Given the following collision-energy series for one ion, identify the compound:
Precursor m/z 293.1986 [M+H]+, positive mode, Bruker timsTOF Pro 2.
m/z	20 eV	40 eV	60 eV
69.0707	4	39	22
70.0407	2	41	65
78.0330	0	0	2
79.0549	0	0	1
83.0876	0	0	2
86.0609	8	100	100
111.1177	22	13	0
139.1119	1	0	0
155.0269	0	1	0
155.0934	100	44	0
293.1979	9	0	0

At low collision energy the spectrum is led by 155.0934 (C6H11N4O+); at high energy, 86.0609 (C4H8NO+) takes over.
1. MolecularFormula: C15H24N4O2
2. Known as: 4-cyclooctanecarbonyl-3-(1H-1,2,4-triazol-3-yl)morpholine
3. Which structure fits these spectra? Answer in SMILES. O=C(C1CCCCCCC1)N1CCOCC1c1nc[nH]n1
